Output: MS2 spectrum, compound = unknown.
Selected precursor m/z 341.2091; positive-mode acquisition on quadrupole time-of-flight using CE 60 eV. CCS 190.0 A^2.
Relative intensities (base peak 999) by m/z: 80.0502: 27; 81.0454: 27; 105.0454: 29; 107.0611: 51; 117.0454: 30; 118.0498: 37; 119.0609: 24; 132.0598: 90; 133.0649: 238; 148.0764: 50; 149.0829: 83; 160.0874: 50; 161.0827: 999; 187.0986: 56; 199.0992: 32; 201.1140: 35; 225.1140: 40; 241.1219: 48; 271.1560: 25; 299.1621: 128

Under [M+H]+, neutral M equals 341.2091 - 1.0073 = 340.2018 Da.
Of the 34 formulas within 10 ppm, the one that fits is C18H24N6O (+2.0 ppm, RDBE 10).
With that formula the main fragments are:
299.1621 C15H19N6O+, loss of propene (C3H6)
187.0986 C10H11N4+, loss of C8H14N2O
161.0827 C8H9N4+, loss of C10H16N2O
160.0874 C9H10N3+, loss of C9H15N3O
149.0829 C7H9N4+, loss of C11H16N2O
148.0764 C9H10NO+, loss of C9H15N5
107.0611 C6H7N2+, loss of C12H18N4O
Annotated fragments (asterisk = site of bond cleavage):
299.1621 *n1cc(C2CN(c3ccnc4c3cnn4C)CC2CO)cn1
149.0829 *N(*)c1ccnc2c1cnn2C
107.0611 *c1cnn(C(C)C)c1
All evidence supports C18H24N6O with the connectivity c1cnc2c(cnn2C)c1N1CC(CO)C(c2cnn(C(C)C)c2)C1.
